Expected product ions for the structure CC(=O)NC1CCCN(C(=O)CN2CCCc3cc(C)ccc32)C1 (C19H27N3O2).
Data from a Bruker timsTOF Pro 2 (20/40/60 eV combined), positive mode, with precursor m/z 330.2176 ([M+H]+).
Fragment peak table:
330.218   194 C19H28N3O2+; 160.113   1000 C11H14N+; 145.089   145 C10H11N+; 144.082   116 C10H10N+; 132.081   83 C9H10N+; 131.073   34 C9H9N+; 130.066   37 C9H8N+; 117.058   43 C8H7N+; 105.070   27 C8H9+
